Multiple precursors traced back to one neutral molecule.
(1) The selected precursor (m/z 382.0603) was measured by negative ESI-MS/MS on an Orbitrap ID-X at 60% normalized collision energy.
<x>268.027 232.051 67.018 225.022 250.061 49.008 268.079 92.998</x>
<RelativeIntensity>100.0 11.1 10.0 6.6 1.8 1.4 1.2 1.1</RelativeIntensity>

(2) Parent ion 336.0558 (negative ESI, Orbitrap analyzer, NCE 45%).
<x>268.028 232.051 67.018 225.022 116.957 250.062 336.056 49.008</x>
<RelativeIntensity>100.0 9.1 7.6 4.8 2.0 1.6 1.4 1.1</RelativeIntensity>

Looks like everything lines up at 337.0621 from 382.0603 as [M+HCOO]-, 337.0631 from 336.0558 as [M-H]- neutral.
Identify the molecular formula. C18H12ClN3O2
Major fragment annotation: from the [M+HCOO]- precursor, 268.027 C14H7ClN3O-; 232.051 C14H6N3O-; 225.022 C13H6ClN2-; 67.018 C4H3O-
Inferred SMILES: O=C(Nc1ccc(Cl)c(-c2nc3ccccc3[nH]2)c1)c1ccco1
